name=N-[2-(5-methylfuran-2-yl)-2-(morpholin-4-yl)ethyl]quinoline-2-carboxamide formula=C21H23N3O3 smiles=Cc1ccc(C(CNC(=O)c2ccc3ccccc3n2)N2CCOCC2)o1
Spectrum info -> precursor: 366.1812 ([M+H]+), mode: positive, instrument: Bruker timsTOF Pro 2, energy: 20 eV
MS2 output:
95.050 [10] "C6H7O+"
185.072 [12] "C11H9N2O+"
261.103 [7] "C17H13N2O+"
279.114 [100] "C17H15N2O2+"
CCS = 189.8
